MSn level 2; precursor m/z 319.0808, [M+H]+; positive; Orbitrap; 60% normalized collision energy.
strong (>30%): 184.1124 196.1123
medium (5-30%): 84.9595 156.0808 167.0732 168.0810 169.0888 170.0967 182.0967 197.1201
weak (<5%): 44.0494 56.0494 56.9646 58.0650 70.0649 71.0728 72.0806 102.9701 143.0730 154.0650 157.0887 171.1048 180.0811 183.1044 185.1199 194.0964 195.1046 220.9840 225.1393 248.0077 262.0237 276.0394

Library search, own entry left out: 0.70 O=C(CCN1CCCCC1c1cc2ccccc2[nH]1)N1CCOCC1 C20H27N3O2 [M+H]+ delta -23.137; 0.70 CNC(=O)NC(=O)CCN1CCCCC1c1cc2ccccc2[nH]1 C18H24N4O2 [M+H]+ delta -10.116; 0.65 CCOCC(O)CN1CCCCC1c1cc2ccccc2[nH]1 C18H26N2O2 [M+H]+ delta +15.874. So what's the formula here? C16H19BrN2. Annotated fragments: 197.1201 C14H15N+, 196.1123 C14H14N+, 184.1124 C13H14N+, 182.0967 C13H12N+, 170.0967 C12H12N+, 169.0888 C12H11N+, 168.0810 C12H10N+, 167.0732 C12H9N+. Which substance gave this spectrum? Antidepressant agent 1. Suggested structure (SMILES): CCN1CCn2c3c(c4cc(Br)ccc42)CCCC31.
